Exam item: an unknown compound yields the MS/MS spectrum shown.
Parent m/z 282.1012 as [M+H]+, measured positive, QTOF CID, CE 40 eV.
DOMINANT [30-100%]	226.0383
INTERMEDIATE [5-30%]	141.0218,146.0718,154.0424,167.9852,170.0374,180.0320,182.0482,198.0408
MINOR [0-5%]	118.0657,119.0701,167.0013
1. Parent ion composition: C13H17ClN3O2+
2. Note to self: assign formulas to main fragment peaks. 226.0383 C9H9ClN3O2+, 182.0482 C8H9ClN3+, 180.0320 C8H7ClN3+, 146.0718 C8H8N3+
3. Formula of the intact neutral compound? C13H16ClN3O2
4. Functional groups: carboxylic acid, pyridine, pyrazole, aryl chloride
5. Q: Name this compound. 1-butyl-5-chloro-3,6-dimethyl-1H-pyrazolo[3,4-b]pyridine-4-carboxylic acid
6. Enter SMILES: CCCCn1nc(C)c2c(C(=O)O)c(Cl)c(C)nc21
